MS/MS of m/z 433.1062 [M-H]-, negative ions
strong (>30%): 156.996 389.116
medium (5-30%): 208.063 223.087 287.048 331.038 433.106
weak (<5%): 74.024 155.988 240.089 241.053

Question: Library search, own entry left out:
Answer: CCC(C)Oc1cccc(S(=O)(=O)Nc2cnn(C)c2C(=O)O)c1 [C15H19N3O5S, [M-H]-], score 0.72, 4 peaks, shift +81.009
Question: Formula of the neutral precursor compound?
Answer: C20H22N2O7S
Question: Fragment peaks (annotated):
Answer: 389.116 C19H21N2O5S-, 331.038 C15H11N2O5S-, 287.048 C14H11N2O3S-, 156.996 C6H5O3S-
Question: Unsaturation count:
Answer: 11
Question: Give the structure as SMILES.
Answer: CC(C)(C)C(=O)Oc1ccc(S(=O)(=O)Nc2ccccc2C(=O)NCC(=O)O)cc1
Question: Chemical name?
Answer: Sivelestat
Question: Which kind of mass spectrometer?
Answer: Orbitrap ID-X
Question: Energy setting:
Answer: NCE 30
